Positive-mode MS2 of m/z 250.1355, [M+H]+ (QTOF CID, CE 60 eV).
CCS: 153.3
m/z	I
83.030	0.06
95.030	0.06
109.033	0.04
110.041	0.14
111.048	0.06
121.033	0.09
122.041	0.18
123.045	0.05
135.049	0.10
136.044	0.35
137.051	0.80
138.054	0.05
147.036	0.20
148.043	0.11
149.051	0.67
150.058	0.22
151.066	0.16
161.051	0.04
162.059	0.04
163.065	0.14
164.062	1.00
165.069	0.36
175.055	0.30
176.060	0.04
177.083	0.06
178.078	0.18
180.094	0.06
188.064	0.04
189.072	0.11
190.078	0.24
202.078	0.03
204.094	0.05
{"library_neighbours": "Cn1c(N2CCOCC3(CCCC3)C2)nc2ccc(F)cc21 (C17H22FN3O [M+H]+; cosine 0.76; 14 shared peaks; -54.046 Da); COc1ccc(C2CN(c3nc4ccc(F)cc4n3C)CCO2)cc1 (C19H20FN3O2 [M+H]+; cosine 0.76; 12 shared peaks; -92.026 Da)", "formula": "C13H16FN3O", "fragments": "190.078 C10H9FN3+; 178.078 C9H9FN3+; 164.062 C8H7FN3+; 151.066 C8H8FN2+; 149.051 C8H6FN2+; 147.036 C8H4FN2+; 137.051 C7H6FN2+; 136.044 C7H5FN2+", "smiles": "c1c(F)ccc2nc(N(C)C3CCOC3)n(C)c12", "name": "6-fluoro-N,1-dimethyl-N-(oxolan-3-yl)-1H-1,3-benzodiazol-2-amine"}
